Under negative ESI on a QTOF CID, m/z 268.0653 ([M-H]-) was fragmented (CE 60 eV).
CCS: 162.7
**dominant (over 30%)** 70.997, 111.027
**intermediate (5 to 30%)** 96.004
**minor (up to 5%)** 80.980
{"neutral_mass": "269.0722", "precursor_ion": "C12H14NO4S-", "fragments": "111.027 C6H7S-, 96.004 C5H4S-", "formula": "C12H15NO4S", "rdbe": "6", "groups": "carboxylic acid; amide; morpholine; thiophene", "smiles": "Cc1scc(C(=O)N2CCOCC2C(=O)O)c1C"}
